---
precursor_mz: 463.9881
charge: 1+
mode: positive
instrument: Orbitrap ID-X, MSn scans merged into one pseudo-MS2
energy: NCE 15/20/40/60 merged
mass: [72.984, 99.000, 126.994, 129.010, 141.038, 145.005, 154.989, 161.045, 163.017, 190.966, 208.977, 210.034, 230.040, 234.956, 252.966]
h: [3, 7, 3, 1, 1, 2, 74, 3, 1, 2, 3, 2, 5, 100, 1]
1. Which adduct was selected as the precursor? [M+H]+
2. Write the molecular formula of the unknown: C15H9ClF6NO5P
3. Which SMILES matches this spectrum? FC(F)(F)c1cc(NC(=O)c2cc(Cl)ccc2OP(=O)(O)O)cc(C(F)(F)F)c1
